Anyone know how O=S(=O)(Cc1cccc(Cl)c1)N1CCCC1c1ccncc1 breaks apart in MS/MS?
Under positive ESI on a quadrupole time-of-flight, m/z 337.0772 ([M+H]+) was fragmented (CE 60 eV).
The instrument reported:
79.042 ... 0.29 C5H5N+; 80.050 ... 0.11 C5H6N+; 93.058 ... 0.77 C6H7N+; 119.061 ... 1.00 C7H7N2+; 120.070 ... 0.50; 132.069 ... 0.10 C8H8N2+; 145.077 ... 0.13; 147.092 ... 0.41 C9H11N2+
